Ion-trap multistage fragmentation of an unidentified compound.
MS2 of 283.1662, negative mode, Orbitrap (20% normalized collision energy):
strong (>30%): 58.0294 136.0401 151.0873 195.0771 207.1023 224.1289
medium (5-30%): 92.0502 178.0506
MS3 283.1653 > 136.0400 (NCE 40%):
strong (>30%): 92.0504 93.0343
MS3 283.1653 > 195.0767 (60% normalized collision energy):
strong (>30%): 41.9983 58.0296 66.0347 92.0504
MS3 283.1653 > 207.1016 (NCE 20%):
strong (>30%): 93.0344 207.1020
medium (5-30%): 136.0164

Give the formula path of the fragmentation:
C14H23N2O4- -(C7H17NO2)-> C7H6NO2-
C14H23N2O4- -(C5H12O)-> C9H11N2O3-
C14H23N2O4- -(C2H8N2O)-> C12H15O3-
Adduct	[M-H]-
Formula	C14H24N2O4
Smiles	CCC(CC)OC1C=C(C(=O)O)CC(N)C1NC(C)=O
Name	Oseltamivir acid
